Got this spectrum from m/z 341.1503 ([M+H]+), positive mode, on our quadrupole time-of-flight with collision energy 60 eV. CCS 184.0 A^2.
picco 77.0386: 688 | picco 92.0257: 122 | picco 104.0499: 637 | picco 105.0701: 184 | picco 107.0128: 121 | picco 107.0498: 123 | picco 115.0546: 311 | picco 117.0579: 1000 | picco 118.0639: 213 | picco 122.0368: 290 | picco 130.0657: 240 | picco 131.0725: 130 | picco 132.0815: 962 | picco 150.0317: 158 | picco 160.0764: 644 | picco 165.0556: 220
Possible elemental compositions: C19H20N2O4 (+2.1 ppm), C16H30ClFS2 (-9.2 ppm), C24H20O2 (-9.7 ppm); 61 CHNOPSFCl formulas within 10 ppm
Formula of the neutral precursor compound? C19H20N2O4
Predicted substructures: amide, lactam, methoxy, benzene ring
Please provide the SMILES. COc1ccc(OC)c(C(=O)NC2CC(=O)N(c3ccccc3)C2)c1
